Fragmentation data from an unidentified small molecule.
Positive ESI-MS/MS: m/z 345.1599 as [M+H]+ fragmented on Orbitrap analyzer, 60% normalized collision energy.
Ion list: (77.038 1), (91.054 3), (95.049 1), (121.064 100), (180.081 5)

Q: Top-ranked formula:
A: C22H20N2O2
Q: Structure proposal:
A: COc1ccc(CN2C(=O)C(N)c3ccccc3-c3ccccc32)cc1
